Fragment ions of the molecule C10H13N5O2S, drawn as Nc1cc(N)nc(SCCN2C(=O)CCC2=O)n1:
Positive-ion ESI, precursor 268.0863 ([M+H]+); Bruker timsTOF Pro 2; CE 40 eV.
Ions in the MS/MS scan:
# strong, 30-100%
98.060; 126.055; 143.039
# medium, 5-30%
109.052; 169.055
# weak, 0-5%
70.066; 84.056; 103.032
CCS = 155.4
